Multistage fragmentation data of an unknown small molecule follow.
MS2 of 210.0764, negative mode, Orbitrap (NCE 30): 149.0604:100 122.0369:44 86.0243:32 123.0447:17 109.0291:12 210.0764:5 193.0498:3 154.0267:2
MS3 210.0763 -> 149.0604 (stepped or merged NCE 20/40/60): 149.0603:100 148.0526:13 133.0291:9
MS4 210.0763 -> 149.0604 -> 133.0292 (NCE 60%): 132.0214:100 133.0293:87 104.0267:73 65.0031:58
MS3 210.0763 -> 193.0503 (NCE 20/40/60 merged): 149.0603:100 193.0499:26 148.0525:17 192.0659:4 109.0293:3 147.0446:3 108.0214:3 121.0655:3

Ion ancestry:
C10H12NO4- -(CH3NO2)-> C9H9O2- -(CH4)-> C8H5O2-
C10H12NO4- -(H3N)-> C10H9O4-
1. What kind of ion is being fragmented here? [M-H]-
2. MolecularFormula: C10H13NO4
3. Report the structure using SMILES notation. CC(N)(Cc1ccc(O)c(O)c1)C(=O)O
4. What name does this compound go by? methyldopa
